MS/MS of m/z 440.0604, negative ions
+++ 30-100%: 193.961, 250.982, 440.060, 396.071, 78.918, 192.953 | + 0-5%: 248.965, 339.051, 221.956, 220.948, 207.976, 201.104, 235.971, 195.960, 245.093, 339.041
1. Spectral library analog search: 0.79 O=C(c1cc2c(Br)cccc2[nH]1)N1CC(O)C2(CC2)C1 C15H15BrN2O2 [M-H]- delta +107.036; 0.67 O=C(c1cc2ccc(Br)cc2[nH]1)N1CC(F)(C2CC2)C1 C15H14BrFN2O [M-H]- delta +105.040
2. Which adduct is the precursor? [M-H]-
3. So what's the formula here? C21H20BrN3O3
4. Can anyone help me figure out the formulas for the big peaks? 396.071 C20H19BrN3O-; 339.051 C18H16BrN2-; 250.982 C10H8BrN2O-; 248.965 C10H6BrN2O-; 221.956 C9H5BrNO-; 220.948 C9H4BrNO-; 193.961 C8H5BrN-; 78.918 Br-
5. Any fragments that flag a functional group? 78.918 = bromide
6. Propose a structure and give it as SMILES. CC(c1cccc(N2CCOC2=O)c1)N(C)C(=O)c1cc2cc(Br)ccc2[nH]1
7. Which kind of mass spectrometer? Bruker timsTOF Pro 2
8. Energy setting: 40 eV
9. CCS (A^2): 193.0
